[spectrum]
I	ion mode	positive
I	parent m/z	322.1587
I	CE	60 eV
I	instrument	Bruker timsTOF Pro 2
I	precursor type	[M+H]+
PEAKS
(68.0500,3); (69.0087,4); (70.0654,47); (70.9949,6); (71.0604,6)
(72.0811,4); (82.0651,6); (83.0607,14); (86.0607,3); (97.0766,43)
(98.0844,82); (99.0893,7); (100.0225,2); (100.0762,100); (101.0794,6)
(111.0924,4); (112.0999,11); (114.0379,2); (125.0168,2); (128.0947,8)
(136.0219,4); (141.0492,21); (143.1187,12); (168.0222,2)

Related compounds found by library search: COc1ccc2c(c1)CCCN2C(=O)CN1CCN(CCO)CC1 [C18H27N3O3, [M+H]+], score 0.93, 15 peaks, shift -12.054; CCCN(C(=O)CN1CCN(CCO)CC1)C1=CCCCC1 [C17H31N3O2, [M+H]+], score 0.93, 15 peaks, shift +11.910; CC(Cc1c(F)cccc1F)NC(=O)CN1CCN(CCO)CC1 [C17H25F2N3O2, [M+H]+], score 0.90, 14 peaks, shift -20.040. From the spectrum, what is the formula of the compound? C16H23N3O2S. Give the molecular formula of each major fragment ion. 100.0762 C5H10NO+, 98.0844 C5H10N2+, 70.0654 C4H8N+. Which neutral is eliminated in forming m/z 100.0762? C11H14N2OS. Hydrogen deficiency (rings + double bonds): 7. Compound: 1-(3,4-dihydro-2H-1,4-benzothiazin-4-yl)-2-[4-(2-hydroxyethyl)piperazin-1-yl]ethan-1-one. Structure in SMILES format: O=C(CN1CCN(CCO)CC1)N1CCSc2ccccc21.
